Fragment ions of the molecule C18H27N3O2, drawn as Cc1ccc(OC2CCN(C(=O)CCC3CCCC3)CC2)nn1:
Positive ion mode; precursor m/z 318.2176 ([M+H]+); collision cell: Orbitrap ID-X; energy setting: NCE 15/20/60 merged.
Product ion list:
**BIG PEAKS** 84.0805 [C5H10N+] / 208.1699 [C13H22NO+]
**MID-SIZE PEAKS** 55.0540 [C4H7+] / 56.0492 [C3H6N+] / 79.0539 [C6H7+]
**SMALL PEAKS** 42.0337 [C2H4N+] / 67.0539 [C5H7+] / 107.0852 [C8H11+] / 111.0550 [C5H7N2O+] / 318.2183 [C18H28N3O2+]
